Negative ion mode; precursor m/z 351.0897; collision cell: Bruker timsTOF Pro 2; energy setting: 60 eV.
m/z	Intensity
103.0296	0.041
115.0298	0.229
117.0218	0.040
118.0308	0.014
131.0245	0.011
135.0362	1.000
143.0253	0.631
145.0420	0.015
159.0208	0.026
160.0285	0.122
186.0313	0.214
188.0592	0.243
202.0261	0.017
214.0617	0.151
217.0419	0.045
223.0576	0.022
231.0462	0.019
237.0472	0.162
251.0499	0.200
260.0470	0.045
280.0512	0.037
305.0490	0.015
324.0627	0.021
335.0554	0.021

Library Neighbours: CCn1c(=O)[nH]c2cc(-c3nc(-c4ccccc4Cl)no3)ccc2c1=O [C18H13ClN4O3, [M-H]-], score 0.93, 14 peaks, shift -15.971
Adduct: [M-H]-
Formula: C18H13FN4O3
Precursor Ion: C18H12FN4O3-
Rdbe: 14
Smiles: CCn1c(=O)[nH]c2cc(-c3nc(-c4ccccc4F)no3)ccc2c1=O
Name: 3-ethyl-7-[3-(2-fluorophenyl)-1,2,4-oxadiazol-5-yl]-1,2,3,4-tetrahydroquinazoline-2,4-dione
